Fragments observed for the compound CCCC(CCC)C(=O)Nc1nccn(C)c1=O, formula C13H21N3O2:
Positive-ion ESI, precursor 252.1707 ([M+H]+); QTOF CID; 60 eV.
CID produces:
small (below 5%): 81.045 / 82.029 / 108.056. medium (5-30%): 71.062 / 83.049 / 94.040 / 99.055 / 109.040 / 111.043. large (above 30% of base peak): 98.071 / 126.066.
Ion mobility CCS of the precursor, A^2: 161.8
